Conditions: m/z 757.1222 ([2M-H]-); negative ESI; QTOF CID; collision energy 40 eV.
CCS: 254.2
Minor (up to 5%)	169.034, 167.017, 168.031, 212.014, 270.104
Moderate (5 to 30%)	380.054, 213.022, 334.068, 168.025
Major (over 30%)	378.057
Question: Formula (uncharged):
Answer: C18H18ClNO4S
Question: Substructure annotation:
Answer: carboxylic acid, aniline nitrogen, sulfonamide, benzene ring, aryl chloride
Question: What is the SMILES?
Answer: O=C(O)CCc1ccc(S(=O)(=O)N2CCCc3cc(Cl)ccc32)cc1
